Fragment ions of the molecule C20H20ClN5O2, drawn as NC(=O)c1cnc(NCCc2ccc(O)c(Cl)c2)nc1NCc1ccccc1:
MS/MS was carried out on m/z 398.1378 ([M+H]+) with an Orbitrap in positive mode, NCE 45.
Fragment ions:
- LARGE (over 30%): 91.0543 [C7H7+] / 155.0259 [C8H8ClO+]
- MEDIUM (5 to 30%): 120.0571 / 127.0310 [C7H8Cl+] / 227.0932 [C12H11N4O+] / 244.1198 [C12H14N5O+] / 381.1116 [C20H18ClN4O2+]
- SMALL (up to 5%): 109.0648 [C7H9O+] / 119.0492 [C8H7O+] / 137.0460 [C5H5N4O+] / 398.1382 [C20H21ClN5O2+]
